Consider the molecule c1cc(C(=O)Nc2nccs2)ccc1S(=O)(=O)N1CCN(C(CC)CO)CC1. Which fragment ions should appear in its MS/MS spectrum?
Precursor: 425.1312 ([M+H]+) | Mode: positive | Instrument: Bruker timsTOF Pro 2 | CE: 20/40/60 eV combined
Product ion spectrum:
intense: 425.131,127.123
moderate: 353.073,253.064,189.103,105.034,98.096,85.076,83.060
faint: 407.122,335.062,203.028,155.119,131.028,84.081,77.039
